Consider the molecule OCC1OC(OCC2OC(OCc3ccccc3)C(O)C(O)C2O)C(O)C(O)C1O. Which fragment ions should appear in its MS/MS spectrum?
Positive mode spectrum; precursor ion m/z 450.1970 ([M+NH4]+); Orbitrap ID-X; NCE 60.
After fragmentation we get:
BIG PEAKS (30-100%)	85.0281 [C4H5O2+]	91.0539 [C7H7+]
MID-SIZE PEAKS (5-30%)	57.0333 [C3H5O+]	61.0282 [C2H5O2+]	69.0332 [C4H5O+]	81.0332 [C5H5O+]	97.0281 [C5H5O2+]	109.0282 [C6H5O2+]	127.0387 [C6H7O3+]
SMALL PEAKS (0-5%)	53.0384 [C4H5+]	55.0177 [C3H3O+]	71.0489 [C4H7O+]	73.0281 [C3H5O2+]	99.0438 [C5H7O2+]
